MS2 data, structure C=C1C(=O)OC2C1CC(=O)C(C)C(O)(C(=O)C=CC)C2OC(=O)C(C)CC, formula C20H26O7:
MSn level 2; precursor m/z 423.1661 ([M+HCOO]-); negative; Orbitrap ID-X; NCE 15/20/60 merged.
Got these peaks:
44.9978 (42), 101.0605 (53), 107.0498 (8), 163.0761 (35), 187.1123 (33), 193.0503 (10), 213.0907 (10), 231.1016 (64), 257.0808 (9), 275.0912 (100), 333.1689 (10), 377.1587 (18)
